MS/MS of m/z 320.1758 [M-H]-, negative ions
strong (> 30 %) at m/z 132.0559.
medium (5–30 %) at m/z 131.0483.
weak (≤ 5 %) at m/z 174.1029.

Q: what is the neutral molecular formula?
C20H23N3O
Parent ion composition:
C20H22N3O-
Product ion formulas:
174.1029 C10H12N3-, 132.0559 C7H6N3-, 131.0483 C7H5N3-
Assigned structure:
C=CCc1cccc(CNc2nc3ccccc3n2CCC)c1O
Instrument:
Orbitrap ID-X
Collision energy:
60% (normalized)
